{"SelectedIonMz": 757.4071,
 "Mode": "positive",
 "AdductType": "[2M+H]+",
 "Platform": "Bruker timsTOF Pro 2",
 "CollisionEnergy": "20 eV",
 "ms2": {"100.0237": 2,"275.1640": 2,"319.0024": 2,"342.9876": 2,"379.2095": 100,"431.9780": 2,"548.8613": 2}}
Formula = C17H26N6O4
Fragments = 379.2095 C17H27N6O4+
Rdbe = 8
Smiles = CC(C)OCC(=O)NCC1(C)CN(c2nc3c(cnn3C)c(=O)[nH]2)CCO1
